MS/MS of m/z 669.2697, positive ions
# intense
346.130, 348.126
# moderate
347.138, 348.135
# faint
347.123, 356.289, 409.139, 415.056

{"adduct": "[2M+Na]+", "formula": "C16H22ClN3O2", "instrument": "Bruker timsTOF Pro 2", "collision_energy": "40 eV", "ccs": "246.0"}
